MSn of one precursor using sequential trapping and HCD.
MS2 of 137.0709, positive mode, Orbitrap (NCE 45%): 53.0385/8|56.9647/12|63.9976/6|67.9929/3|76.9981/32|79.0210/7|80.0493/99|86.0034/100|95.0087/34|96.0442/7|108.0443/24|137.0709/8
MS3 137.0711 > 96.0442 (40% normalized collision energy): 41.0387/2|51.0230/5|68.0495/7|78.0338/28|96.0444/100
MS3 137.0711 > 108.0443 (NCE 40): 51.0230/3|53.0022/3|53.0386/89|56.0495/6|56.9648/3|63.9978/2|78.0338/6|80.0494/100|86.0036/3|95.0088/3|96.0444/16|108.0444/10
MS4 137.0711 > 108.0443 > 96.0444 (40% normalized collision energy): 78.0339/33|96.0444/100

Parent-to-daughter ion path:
C7H9N2O+ -(C2H3N)-> C5H6NO+
C7H9N2O+ -(CH3N)-> C6H6NO+ -(C)-> C5H6NO+
ADDUCT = [M+H]+
FORMULA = C7H8N2O
SMILES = N(C)C(=O)c1cccnc1
NAME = N-Methylnicotinamide
